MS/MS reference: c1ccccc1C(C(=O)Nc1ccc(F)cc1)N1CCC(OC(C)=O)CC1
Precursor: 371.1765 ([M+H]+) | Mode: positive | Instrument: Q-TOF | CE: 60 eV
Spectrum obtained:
high (30-100%)	91.0544 / 95.0293 / 118.0656 / 122.0405 / 150.0357 / 172.1130 / 200.0877
